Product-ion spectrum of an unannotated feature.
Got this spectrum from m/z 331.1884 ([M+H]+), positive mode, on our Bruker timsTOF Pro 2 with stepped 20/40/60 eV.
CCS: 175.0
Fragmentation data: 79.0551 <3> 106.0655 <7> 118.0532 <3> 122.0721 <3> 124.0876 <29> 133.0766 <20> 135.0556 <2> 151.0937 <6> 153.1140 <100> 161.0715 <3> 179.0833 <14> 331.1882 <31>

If [M+H]+ is correct, the neutral compound is 331.1884 - 1.0073 = 330.1811 Da.
Neutral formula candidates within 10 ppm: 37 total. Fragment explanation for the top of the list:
C13H23FN6O3 -1.3 ppm, 98%
C16H22N6O2 +2.1 ppm, 100%
C14H27N4O3P -2.9 ppm, 95%
C13H26N6O2S -8.1 ppm, 98%
C11H20F2N10 -8.9 ppm, 93%
Final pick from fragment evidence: C16H22N6O2, at +2.1 ppm, RDBE 9.
Sub-formulas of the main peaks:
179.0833 C9H11N2O2+, loss of C7H12N4
153.1140 C7H13N4+, loss of C9H10N2O2
133.0766 C8H9N2+, loss of C8H14N4O2
124.0876 C6H10N3+, loss of C10H13N3O2
106.0655 C7H8N+, loss of C9H15N5O2
Matched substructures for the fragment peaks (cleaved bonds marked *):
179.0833 *C(=O)c1c[nH]nc1C1CCOCC1
153.1140 *N1CCC(c2n[nH]c(C)n2)C1
Confirmed: Cc1nc(C2CCN(C(=O)c3c[nH]nc3C3CCOCC3)C2)n[nH]1 (C16H22N6O2).
